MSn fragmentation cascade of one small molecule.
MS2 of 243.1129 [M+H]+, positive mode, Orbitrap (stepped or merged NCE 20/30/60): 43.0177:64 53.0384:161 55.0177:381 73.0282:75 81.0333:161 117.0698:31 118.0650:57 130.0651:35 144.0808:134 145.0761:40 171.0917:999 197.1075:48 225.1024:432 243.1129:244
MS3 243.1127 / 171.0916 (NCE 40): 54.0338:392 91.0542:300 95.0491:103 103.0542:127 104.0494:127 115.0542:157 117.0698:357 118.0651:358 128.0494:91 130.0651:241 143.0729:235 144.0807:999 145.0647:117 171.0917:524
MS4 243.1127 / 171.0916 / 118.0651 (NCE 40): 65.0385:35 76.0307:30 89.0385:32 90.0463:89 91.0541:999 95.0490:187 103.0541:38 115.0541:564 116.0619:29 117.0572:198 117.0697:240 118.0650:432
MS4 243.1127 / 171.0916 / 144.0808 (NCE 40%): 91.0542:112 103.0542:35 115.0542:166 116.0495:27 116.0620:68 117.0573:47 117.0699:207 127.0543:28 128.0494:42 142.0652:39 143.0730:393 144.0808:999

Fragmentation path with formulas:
C14H15N2O2+, minus C3H4O2 gives C11H11N2+, minus C3H3N gives C8H8N+
C14H15N2O2+, minus C3H4O2 gives C11H11N2+, minus CHN gives C10H10N+
{"formula": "C14H14N2O2", "smiles": "O=C(O)C1CCC1n1cc(-c2ccccc2)cn1"}
